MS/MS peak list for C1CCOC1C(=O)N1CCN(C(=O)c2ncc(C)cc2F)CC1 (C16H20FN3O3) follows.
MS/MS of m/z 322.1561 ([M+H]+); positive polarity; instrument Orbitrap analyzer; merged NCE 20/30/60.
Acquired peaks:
strong (>30%): 224.1193 322.1559 71.0489
medium (5-30%): 128.0504 181.0771 156.0453 137.0508 304.1457
weak (<5%): 43.0542 41.0386 178.0861 85.0519 206.1087
